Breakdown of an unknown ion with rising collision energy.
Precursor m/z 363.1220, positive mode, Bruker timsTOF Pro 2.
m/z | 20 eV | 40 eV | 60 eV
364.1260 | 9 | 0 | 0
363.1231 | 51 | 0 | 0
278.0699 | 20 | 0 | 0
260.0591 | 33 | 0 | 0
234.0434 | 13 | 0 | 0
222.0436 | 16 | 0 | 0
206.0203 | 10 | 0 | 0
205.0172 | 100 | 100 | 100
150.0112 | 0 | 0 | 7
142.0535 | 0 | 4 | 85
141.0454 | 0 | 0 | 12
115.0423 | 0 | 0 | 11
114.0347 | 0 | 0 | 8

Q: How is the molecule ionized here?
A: [M+H]+
Q: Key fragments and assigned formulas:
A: 278.0699 C13H13ClN3O2+; 260.0591 C13H11ClN3O+; 234.0434 C11H9ClN3O+; 222.0436 C10H9ClN3O+; 205.0172 C10H6ClN2O+; 141.0454 C9H5N2+
Q: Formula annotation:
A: C17H19ClN4O3
Q: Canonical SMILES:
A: c1(Cl)ccccc1-n1ccc(C(=O)N2CC(OC(=O)NC(C)C)C2)n1
Q: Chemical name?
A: 1-[1-(2-chlorophenyl)-1H-pyrazole-3-carbonyl]azetidin-3-yl N-(propan-2-yl)carbamate
